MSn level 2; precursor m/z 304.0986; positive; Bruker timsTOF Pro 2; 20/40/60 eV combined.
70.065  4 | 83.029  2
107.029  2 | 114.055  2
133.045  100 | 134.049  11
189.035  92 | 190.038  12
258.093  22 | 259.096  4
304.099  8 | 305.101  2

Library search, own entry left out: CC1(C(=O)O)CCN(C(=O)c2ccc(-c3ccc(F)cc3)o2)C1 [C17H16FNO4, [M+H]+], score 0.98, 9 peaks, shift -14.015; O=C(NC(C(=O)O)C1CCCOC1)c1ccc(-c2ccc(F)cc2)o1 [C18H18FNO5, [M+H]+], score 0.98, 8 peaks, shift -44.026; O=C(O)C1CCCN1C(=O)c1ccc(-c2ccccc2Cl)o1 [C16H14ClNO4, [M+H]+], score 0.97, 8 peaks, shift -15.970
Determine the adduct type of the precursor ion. [M+H]+
Give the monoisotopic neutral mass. 303.0907
What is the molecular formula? C16H14FNO4
Annotate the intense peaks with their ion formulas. 258.093 C15H13FNO2+, 189.035 C11H6FO2+, 133.045 C9H6F+
Can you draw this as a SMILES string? O=C(O)C1CCCN1C(=O)c1ccc(-c2ccccc2F)o1
